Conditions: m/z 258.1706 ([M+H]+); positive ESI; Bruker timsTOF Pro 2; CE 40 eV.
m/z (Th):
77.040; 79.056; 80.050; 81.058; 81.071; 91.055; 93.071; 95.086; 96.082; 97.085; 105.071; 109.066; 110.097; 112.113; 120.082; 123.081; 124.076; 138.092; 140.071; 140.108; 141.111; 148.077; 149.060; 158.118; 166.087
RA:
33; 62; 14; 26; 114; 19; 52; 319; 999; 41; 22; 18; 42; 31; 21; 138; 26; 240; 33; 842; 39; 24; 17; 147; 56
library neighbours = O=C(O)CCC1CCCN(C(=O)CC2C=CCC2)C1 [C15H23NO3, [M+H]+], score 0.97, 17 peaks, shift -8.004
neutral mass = 257.1627
formula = C13H23NO4
smiles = COC(C)CC(=O)N1CCCC(CCC(=O)O)C1
